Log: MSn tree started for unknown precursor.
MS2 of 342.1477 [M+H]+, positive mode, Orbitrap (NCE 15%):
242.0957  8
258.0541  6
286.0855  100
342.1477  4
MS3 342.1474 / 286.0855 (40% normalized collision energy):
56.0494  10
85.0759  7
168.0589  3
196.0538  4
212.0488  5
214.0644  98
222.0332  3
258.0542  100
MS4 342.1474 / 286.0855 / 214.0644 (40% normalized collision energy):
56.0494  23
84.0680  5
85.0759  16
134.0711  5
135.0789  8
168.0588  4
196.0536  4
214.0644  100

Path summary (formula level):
C15H24N3O4S+, minus C4H8 gives C11H16N3O4S+, minus C3H4O2 gives C8H12N3O2S+
formula	C15H23N3O4S
smiles	CCOC(=O)c1csc(N2CCN(C(=O)OC(C)(C)C)CC2)n1
